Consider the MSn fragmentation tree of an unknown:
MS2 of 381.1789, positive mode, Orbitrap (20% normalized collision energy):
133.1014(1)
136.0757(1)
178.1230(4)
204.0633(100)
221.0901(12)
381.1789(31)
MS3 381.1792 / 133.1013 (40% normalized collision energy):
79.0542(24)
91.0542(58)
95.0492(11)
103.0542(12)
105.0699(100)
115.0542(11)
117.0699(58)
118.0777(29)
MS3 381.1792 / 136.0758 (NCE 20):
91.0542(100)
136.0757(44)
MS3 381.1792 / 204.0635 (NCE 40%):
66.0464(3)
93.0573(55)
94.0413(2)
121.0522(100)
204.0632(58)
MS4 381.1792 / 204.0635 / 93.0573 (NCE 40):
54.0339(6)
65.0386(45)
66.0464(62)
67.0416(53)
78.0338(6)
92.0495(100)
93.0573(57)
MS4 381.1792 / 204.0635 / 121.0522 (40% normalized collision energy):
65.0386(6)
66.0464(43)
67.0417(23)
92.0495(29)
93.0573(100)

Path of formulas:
C20H24F3N2O2+, minus C10H11F3N2O2 gives C10H13+
C20H24F3N2O2+, minus C12H14F3NO gives C8H10NO+
C20H24F3N2O2+, minus C11H15NO gives C9H9F3NO+, minus C3H2F3O gives C6H7N+
C20H24F3N2O2+, minus C11H15NO gives C9H9F3NO+, minus C2H2F3 gives C7H7NO+
{"adduct": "[M+H]+", "formula": "C20H23F3N2O2", "smiles": "CC(C)c1ccc(CC(=O)NC(C)c2ccc(OCC(F)(F)F)cn2)cc1"}
